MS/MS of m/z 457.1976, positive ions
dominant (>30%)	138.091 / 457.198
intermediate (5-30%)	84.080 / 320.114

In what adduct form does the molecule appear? [M+H]+. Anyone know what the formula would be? C25H24N6O3. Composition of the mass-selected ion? C25H25N6O3+. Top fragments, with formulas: 320.114 C17H14N5O2+; 138.091 C8H12NO+; 84.080 C5H10N+. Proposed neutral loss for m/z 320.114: C8H11NO. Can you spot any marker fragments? 84.080 = tetrahydropyridinium (piperidine type). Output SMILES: C=CC(=O)N1CCCC(n2c(=O)n(-c3ccc(Oc4ccccc4)cc3)c3c(N)ncnc32)C1. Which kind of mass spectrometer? Orbitrap ID-X. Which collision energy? NCE 20.
